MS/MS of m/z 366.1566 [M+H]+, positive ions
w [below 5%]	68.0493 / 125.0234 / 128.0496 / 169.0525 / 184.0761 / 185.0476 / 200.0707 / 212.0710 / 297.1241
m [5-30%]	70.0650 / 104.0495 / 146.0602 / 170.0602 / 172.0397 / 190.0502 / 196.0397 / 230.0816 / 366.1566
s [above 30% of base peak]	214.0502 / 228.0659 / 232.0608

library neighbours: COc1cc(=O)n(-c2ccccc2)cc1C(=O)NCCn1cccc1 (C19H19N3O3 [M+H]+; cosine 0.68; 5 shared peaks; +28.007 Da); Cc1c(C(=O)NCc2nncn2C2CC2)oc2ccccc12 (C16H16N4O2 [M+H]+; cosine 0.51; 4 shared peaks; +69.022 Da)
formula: C19H19N5O3
groups: amide, methoxy, benzene ring, pyridine, pyrrolidine
smiles: COc1cc(=O)n(-c2ccccc2)cc1C(=O)N1CCC(n2nccn2)C1
instrument: Orbitrap ID-X
collision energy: NCE 45%
